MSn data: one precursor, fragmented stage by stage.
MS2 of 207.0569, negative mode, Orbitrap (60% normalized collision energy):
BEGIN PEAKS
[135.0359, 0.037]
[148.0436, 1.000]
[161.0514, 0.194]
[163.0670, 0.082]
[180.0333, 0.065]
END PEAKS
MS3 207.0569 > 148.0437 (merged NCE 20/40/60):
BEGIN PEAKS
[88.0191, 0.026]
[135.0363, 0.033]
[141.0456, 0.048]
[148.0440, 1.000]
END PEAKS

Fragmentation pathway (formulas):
C10H8FN2O2- -(C2H3O2)-> C8H5FN2-
1. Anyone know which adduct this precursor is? [M-H]-
2. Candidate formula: C10H9FN2O2
3. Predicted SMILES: C(CC(=O)O)c1nc2c(F)cccc2[nH]1
4. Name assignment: 3-(4-fluoro-1H-1,3-benzodiazol-2-yl)propanoic acid
